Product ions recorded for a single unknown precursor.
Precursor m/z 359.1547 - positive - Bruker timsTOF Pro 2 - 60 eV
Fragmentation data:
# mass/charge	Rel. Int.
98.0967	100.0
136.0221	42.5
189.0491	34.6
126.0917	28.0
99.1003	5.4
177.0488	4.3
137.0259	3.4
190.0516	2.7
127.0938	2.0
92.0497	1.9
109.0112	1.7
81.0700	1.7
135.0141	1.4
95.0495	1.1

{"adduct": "[M+H]+", "formula": "C18H22N4O2S", "smiles": "c1sc(CCNC(=O)CN2CCCCCC2=O)nc1-c1ccccn1", "name": "2-(2-oxoazepan-1-yl)-N-{2-[4-(pyridin-2-yl)-1,3-thiazol-2-yl]ethyl}acetamide"}
